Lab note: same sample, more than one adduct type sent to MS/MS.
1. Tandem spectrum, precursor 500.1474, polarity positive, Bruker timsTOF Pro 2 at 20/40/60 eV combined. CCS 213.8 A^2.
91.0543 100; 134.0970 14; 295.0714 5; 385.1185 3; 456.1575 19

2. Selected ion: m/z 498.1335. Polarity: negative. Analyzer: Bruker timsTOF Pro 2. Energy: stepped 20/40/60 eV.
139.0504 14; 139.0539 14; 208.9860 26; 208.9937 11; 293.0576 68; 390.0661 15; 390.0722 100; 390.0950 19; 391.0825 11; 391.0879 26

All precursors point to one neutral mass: 499.1401 from 500.1474 as [M+H]+; 499.1408 from 498.1335 as [M-H]-.
Q: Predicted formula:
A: C22H24F3N3O5S
Q: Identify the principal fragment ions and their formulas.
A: from the [M-H]- precursor, 293.0576 C11H12F3N2O2S-; 139.0504 C6H7N2O2-
Q: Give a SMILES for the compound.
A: CC(NC(=O)OCc1ccccc1)C(=O)N1CCN(S(=O)(=O)c2cccc(C(F)(F)F)c2)CC1
